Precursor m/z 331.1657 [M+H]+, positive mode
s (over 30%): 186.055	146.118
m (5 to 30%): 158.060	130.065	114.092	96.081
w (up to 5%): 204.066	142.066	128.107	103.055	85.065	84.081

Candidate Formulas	C13H25F3N2O2S (-1.4 ppm), C18H22N2O4 (+1.4 ppm), C14H29F2O2PS (-2.9 ppm), C13H23ClN6O2 (+4.0 ppm), C11H27N2O7P (+8.6 ppm); 47 CHNOPSFCl formulas within 10 ppm
Formula	C18H22N2O4
Fragments	186.055 C11H8NO2+, 158.060 C10H8NO+, 146.118 C7H16NO2+, 114.092 C6H12NO+, 96.081 C6H10N+
Smiles	COCC1(CO)CCN(C(=O)c2cnc3cc(C)ccc3c2O)C1
Instrument	Bruker timsTOF Pro 2
Collision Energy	40 eV
Ccs	180.7
